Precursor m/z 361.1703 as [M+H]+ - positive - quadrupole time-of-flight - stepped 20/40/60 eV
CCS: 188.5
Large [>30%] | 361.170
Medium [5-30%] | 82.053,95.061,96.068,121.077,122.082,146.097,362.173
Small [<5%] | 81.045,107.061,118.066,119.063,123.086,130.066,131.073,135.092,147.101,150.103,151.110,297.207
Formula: C18H24N4O2S
Smiles: CN1CCCc2ccc(S(=O)(=O)NCC3CCc4nccn4C3)cc21
